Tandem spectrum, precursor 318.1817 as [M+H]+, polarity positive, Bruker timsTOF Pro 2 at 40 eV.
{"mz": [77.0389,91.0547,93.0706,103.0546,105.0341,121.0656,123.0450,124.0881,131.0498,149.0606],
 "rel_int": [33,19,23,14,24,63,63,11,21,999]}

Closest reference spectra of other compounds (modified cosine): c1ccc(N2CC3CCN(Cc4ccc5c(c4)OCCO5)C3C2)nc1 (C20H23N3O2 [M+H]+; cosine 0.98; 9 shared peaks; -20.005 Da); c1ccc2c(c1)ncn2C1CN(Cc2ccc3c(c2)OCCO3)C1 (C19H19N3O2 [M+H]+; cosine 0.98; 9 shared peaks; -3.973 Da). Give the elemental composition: C17H23N3O3. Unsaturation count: 8. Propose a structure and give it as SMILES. COCCn1nc(C)c(NCc2ccc3c(c2)OCCO3)c1C.
